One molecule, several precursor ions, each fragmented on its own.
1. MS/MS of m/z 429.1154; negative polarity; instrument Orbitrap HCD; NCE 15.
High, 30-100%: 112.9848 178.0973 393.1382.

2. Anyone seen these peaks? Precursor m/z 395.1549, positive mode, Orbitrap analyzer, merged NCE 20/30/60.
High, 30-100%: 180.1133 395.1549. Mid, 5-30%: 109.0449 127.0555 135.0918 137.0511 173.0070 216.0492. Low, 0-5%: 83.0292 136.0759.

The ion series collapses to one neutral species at 394.1460 from 429.1154 as [M+Cl]-; 394.1476 from 395.1549 as [M+H]+.
{"formula": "C18H23FN4O3S", "fragments": "from the [M+Cl]- precursor, 393.1382 C18H22FN4O3S-; 178.0973 C9H12N3O-", "smiles": "Cc1cc(S(=O)(=O)NCCOc2cc(N3CCCCC3)ncn2)ccc1F"}
